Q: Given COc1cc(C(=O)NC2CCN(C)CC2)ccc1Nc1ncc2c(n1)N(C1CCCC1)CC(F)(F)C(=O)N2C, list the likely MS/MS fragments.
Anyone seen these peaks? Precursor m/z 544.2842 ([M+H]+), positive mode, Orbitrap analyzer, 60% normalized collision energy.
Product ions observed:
# large
319.0879, 334.1112 [C15H14F2N5O2+], 362.1058 [C16H14F2N5O3+], 430.1689 [C21H22F2N5O3+]
# medium
70.0650 [C4H8N+], 98.0962 [C6H12N+], 291.0930, 303.0930, 402.1745 [C20H22F2N5O2+]
# small
214.0665, 255.0756, 282.1289
